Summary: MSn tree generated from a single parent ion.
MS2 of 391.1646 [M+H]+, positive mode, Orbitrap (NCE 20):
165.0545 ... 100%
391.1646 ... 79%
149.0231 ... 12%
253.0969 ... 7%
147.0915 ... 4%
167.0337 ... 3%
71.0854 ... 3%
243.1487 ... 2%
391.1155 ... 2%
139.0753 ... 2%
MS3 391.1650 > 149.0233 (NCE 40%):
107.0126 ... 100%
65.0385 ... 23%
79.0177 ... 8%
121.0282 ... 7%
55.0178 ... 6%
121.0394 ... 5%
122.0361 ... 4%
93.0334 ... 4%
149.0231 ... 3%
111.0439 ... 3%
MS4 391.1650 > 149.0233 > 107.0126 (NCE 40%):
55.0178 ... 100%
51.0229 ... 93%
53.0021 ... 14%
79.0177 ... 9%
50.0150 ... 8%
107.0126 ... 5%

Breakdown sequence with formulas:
C23H23N2O4+ -(C15H18N2O)-> C8H5O3+ -(C2H2O)-> C6H3O2+
Deduce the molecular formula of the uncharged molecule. C23H22N2O4. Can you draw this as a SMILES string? COc1cccc(OC)c1C(=O)Nc1cccc(NC(=O)c2ccccc2C)c1.
